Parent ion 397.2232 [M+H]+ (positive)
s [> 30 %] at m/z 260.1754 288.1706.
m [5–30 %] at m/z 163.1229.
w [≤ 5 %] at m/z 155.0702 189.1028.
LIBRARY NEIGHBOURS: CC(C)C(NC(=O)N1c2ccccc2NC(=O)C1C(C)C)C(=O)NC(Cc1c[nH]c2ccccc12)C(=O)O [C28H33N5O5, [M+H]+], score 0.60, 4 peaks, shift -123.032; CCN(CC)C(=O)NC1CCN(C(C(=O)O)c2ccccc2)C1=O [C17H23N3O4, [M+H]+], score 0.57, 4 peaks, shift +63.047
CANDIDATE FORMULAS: C22H28N4O3 (-0.5 ppm), C17H29ClN8O (+1.6 ppm), C17H28F4N4O2 (+2.7 ppm); 32 CHNOPSFCl formulas within 5 ppm
FORMULA: C22H28N4O3
FRAGMENTS: 288.1706 C16H22N3O2+, 260.1754 C15H22N3O+, 163.1229 C10H15N2+
SMILES: CC(C)C(NC(=O)N1CCN(c2ccccc2)CC1)C(=O)Nc1ccc(O)cc1
INSTRUMENT: Orbitrap ID-X
COLLISION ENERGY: 15% (normalized)
